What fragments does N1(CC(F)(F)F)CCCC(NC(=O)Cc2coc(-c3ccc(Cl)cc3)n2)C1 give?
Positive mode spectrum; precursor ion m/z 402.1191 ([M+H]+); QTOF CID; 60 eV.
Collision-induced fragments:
# Tall [30-100%]
110.0217 [C3H3F3N+] 137.0158 138.0531 [C5H7F3N+] 166.0845 [C7H11F3N+]
# Medium [5-30%]
83.0109 [C2H2F3+] 112.0373 [C3H5F3N+] 124.0373 [C4H5F3N+] 138.9968
CCS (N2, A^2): 193.4
